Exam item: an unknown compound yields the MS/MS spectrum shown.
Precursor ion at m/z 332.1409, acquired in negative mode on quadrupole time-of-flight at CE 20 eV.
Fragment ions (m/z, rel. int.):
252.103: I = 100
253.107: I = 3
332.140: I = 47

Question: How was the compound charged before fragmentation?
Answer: [M-H]-
Question: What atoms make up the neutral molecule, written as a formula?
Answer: C20H19N3O2
Question: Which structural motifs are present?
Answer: amide, phenol, benzene ring, imidazole
Question: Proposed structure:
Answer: O=C(NCc1nccn1-c1ccccc1)C1CC1c1cccc(O)c1
